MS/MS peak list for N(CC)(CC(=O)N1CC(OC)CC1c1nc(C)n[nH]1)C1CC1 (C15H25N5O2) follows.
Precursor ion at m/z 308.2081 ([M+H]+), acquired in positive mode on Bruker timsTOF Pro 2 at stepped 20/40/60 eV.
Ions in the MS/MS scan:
(98.0977,100%)
(308.2086,51%)
(223.1200,10%)
(126.0923,10%)
(183.1251,9%)
